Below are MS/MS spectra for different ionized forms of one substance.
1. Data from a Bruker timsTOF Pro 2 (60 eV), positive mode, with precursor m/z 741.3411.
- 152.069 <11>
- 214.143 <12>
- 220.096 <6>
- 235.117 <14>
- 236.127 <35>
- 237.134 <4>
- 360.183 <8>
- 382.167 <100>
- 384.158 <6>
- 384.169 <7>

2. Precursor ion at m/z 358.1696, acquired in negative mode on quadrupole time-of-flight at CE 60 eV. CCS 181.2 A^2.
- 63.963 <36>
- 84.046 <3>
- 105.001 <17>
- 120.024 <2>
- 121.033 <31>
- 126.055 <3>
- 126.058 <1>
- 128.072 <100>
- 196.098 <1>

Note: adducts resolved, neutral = 359.1759 from 741.3411 as [2M+Na]+; 359.1769 from 358.1696 as [M-H]-.
Give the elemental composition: C17H29NO5S. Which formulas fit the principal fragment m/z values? from the [M-H]- precursor, 128.072 C6H10NO2-; 126.055 C6H8NO2-; 121.033 C4H9O2S-; 105.001 C3H5O2S-; 63.963 O2S-. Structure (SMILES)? CC(C)C(C(=O)N1CCC(C)(C(=O)O)C1)S(=O)(=O)C1CCCCC1.
